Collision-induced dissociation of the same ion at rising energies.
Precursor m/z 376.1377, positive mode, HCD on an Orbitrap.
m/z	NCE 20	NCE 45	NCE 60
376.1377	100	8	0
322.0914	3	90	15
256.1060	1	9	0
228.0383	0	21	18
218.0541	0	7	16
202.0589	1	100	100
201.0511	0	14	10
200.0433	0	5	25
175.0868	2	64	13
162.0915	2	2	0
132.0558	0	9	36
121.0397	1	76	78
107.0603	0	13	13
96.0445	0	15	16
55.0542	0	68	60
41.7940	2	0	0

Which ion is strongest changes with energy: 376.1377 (C18H17F3N5O+) at the low end, 202.0589 (C8H7F3N3+) at the high end.
Precursor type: [M+H]+
Fragment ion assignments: 322.0914 C14H11F3N5O+, 228.0383 C9H5F3N3O+, 202.0589 C8H7F3N3+, 200.0433 C8H5F3N3+, 175.0868 C10H11N2O+, 132.0558 C7H6N3+, 121.0397 C6H5N2O+, 107.0603 C6H7N2+
Predicted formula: C18H16F3N5O
Please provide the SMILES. Cn1c(C(F)(F)F)nc2cncc(C(=O)N(CC3CC3)c3cccnc3)c21
Which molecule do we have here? N-(cyclopropylmethyl)-1-methyl-N-(pyridin-3-yl)-2-(trifluoromethyl)-1H-imidazo[4,5-c]pyridine-7-carboxamide
